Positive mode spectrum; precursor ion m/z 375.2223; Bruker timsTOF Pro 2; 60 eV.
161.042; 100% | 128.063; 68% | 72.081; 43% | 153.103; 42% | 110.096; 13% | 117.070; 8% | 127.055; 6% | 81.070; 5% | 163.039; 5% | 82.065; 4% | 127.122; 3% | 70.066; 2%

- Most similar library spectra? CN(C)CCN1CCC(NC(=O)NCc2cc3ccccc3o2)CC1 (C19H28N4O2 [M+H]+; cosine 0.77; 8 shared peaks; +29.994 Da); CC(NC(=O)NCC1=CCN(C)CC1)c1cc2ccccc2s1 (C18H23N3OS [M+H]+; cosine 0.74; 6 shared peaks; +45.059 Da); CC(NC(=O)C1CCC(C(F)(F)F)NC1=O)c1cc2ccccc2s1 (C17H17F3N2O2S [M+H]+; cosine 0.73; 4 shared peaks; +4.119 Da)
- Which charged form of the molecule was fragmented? [M+H]+
- Formula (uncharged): C20H30N4OS
- Write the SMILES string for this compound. C1CC(NC(=O)NC(C)c2cc3ccccc3s2)CCN1CCN(C)C
